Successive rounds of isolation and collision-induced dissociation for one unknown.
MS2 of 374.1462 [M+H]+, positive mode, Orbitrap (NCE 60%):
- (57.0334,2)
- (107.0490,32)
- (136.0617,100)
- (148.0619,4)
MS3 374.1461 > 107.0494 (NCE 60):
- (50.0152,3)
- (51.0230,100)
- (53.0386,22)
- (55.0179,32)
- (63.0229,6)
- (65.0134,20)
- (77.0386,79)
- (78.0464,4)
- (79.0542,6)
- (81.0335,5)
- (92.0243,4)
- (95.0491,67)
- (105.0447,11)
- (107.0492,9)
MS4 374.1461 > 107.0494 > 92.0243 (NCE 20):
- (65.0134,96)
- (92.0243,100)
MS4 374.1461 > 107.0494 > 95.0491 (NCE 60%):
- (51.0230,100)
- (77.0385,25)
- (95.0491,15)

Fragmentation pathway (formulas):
C17H20N5O5+ -(C10H13N5O4)-> C7H7O+ -(C)-> C6H7O+
Write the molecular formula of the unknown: C17H19N5O5. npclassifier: Carbohydrates; Nucleosides. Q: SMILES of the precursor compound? N(Cc1ccc(O)cc1)c1ncnc2c1ncn2C1OC(CO)C(O)C1O. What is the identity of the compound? N6-(4-Hydroxybenzyl)-adenosine.
